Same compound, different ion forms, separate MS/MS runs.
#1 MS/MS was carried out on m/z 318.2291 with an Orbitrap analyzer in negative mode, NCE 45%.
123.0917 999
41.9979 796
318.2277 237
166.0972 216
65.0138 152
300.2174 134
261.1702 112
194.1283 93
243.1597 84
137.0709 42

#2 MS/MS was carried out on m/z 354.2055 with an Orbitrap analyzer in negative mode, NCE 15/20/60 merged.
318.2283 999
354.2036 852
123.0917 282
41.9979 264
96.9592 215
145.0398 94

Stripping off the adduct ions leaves 319.2364 from 318.2291 as [M-H]-, 319.2361 from 354.2055 as [M+Cl]-.
- Which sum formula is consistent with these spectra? C17H29N5O
- Assign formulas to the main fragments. from the [M-H]- precursor, 300.2174 C17H26N5-; 166.0972 C8H12N3O-; 123.0917 C7H11N2-; 65.0138 C3HN2-; 41.9979 CNO-
- Which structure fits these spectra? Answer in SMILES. CC1(C)CC(=NNC(=O)c2cc(C(C)(C)C)[nH]n2)CC(C)(C)N1
